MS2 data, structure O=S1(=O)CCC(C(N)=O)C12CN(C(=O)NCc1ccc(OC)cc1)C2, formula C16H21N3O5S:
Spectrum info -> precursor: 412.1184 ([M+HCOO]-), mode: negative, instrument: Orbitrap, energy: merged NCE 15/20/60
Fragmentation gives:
Mz 41.9981 | y 8 | ann CNO-
Mz 44.9977 | y 9
Mz 63.9620 | y 24 | ann O2S-
Mz 64.9698 | y 11 | ann HO2S-
Mz 90.9854 | y 8 | ann C2H3O2S-
Mz 160.0431 | y 3 | ann C6H10NO2S-
Mz 203.0490 | y 100 | ann C7H11N2O3S-
Mz 366.1128 | y 30 | ann C16H20N3O5S-
